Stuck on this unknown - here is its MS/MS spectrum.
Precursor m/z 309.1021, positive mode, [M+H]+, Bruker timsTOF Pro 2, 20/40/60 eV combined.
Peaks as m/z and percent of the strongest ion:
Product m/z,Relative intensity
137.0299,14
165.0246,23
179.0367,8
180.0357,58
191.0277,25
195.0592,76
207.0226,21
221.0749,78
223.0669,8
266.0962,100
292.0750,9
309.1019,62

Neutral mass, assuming [M+H]+: 309.1021 - 1.0073 = 308.0948 Da.
Against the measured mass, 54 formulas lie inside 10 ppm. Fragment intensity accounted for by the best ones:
C8H19F2N2O6P -0.2 ppm, 90%
C11H10F2N8O +0.8 ppm, 91%
C13H16N4O3S +1.7 ppm, 98%
C8H17ClN8OS +4.4 ppm, 98%
Equal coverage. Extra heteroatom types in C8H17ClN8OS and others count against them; C13H16N4O3S stands (+1.7 ppm, RDBE 8).
Proposed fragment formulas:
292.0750 C13H14N3O3S+, loss of ammonia (H3N)
266.0962 C12H16N3O2S+, loss of isocyanic acid (CHNO)
221.0749 C11H13N2OS+, loss of C2H4N2O2
207.0226 C9H7N2O2S+, loss of C4H10N2O
195.0592 C9H11N2OS+, loss of C4H6N2O2
191.0277 C9H7N2OS+, loss of C4H10N2O2
180.0357 C8H8N2OS+, loss of C5H9N2O2
137.0299 C7H7NS+, loss of C6H10N3O3
Possible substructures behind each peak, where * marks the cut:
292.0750 *C(=O)NC(C)C(=O)Nc1cc2sc(C)nc2cc1OC
266.0962 *NC(C)C(=O)Nc1cc2sc(C)nc2cc1OC
221.0749 *c1cc2nc(C)sc2cc1NC(=O)C(*)C
195.0592 *Nc1cc2sc(C)nc2cc1OC
In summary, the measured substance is O(C)c1cc2nc(C)sc2cc1NC(=O)C(C)NC(N)=O, of composition C13H16N4O3S.
